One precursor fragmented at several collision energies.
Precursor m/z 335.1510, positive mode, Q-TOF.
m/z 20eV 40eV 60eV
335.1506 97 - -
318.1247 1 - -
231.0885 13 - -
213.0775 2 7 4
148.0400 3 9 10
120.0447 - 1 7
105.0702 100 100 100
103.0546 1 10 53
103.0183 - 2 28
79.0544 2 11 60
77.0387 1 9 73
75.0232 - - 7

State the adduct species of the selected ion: [M+H]+. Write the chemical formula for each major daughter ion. 231.0885 C11H11N4O2+, 148.0400 C8H6NO2+, 105.0702 C8H9+, 103.0546 C8H7+, 103.0183 C7H3O+, 79.0544 C6H7+, 77.0387 C6H5+. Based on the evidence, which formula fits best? C19H18N4O2. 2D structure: NC(=O)c1ccc(C(=O)Nc2ccnn2CCc2ccccc2)cc1.
